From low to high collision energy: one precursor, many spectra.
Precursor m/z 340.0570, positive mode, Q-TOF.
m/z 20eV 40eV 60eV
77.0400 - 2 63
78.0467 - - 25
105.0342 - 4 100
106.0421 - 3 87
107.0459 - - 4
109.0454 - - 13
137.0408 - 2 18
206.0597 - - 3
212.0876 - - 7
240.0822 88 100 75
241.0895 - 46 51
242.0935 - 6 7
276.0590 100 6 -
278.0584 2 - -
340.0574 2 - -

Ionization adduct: [M+H]+. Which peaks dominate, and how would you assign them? 276.0590 C15H12ClFNO+, 241.0895 C15H12FNO+, 240.0822 C15H11FNO+, 137.0408 C8H6FO+, 109.0454 C7H6F+. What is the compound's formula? C16H15ClFNO2S. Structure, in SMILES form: c1cc(C)cc(C(=O)Nc2cc(CS(C)=O)ccc2Cl)c1F.
